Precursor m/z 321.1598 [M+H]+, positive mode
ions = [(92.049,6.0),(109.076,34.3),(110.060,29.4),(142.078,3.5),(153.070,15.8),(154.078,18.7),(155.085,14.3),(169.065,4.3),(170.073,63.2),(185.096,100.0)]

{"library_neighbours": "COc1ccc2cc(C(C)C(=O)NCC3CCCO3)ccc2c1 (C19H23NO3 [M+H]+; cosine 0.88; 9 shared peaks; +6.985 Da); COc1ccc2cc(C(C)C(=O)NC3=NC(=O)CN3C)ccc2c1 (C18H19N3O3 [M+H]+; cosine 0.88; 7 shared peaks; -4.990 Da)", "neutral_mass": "320.1525", "formula": "C20H20N2O2", "fragments": "185.096 C13H13O+; 170.073 C12H10O+; 169.065 C12H9O+; 155.085 C12H11+; 154.078 C12H10+; 153.070 C12H9+; 109.076 C6H9N2+; 92.049 C6H6N+", "smiles": "COc1ccc2cc(C(C)C(=O)NCc3ccccn3)ccc2c1", "name": "2-(6-methoxy-2-naphthyl)-N-(2-pyridinylmethyl)propanamide", "instrument": "Orbitrap ID-X", "collision_energy": "NCE 60%"}
